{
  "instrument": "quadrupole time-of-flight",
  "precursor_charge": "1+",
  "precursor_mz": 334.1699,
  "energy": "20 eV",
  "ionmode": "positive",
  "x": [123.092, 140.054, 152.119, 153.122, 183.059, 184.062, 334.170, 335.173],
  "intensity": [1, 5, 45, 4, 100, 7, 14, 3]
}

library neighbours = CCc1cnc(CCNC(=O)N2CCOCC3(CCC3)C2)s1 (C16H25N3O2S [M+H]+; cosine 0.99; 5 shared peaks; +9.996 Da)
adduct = [M+H]+
neutral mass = 333.1623
formula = C16H23N5OS
fragments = 183.059 C8H11N2OS+, 152.119 C8H14N3+, 140.054 C7H10NS+
smiles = Cc1csc(C(C)CNC(=O)N2CCC(c3cnn(C)c3)C2)n1
